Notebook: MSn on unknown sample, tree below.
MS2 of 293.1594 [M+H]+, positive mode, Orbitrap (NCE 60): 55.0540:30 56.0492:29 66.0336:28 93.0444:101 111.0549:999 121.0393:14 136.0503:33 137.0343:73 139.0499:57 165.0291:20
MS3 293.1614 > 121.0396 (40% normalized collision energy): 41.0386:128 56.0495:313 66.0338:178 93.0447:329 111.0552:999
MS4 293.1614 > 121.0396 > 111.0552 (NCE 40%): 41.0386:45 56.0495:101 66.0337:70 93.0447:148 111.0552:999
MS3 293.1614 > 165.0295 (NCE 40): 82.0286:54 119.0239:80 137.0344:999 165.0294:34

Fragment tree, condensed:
C14H21N4O3+ -(C8H16N2O2)-> C6H5N2O+
Q: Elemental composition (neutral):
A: C14H20N4O3
Q: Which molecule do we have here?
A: 5-{[(2,2-dimethyloxan-4-yl)carbamoyl]amino}pyridine-2-carboxamide
Q: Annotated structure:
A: CC1(C)CC(NC(=O)Nc2ccc(C(N)=O)nc2)CCO1
